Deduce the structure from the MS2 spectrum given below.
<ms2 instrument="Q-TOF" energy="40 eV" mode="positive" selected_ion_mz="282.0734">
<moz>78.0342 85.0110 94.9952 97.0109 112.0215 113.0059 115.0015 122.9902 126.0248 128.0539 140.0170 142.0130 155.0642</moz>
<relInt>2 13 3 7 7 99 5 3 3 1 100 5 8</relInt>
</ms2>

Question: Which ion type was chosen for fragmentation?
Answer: [M+H]+
Question: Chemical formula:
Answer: C12H15N3OS2
Question: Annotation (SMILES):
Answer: CCCc1cnc(NCc2cc(C(N)=O)cs2)s1
